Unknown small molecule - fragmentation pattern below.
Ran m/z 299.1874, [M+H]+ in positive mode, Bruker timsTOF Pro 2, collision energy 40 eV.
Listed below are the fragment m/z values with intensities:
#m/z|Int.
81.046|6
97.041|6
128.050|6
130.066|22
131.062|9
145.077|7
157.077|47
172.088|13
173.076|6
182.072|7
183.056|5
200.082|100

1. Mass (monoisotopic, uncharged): 298.1794
2. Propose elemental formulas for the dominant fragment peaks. 200.082 C11H10N3O+; 172.088 C10H10N3+; 157.077 C10H9N2+
3. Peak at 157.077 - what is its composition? C10H9N2+
4. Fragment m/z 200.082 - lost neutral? C6H13N
5. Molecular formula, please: C17H22N4O
6. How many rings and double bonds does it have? 9
7. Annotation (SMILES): C1CCC1(CC)NC(=O)Nc1cn(-c2ccccc2)nc1C
8. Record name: 3-(1-ethylcyclobutyl)-1-(3-methyl-1-phenyl-1H-pyrazol-4-yl)urea
